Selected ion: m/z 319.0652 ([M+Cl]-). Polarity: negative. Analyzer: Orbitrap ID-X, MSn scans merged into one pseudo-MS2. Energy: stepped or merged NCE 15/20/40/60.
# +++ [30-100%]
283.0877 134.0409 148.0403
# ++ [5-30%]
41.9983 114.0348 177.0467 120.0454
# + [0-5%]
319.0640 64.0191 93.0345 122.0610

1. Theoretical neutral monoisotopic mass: 284.0961
2. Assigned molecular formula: C16H13FN2O2
3. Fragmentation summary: 283.0877 C16H12FN2O2-, 148.0403 C8H6NO2-, 134.0409 C8H5FN-
4. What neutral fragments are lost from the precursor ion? ClH (hydrogen chloride) to 283.0877
5. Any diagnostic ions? 41.9983 = cyanate
6. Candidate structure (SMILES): O=C(NCc1cccc(O)c1)c1cc2cc(F)ccc2[nH]1
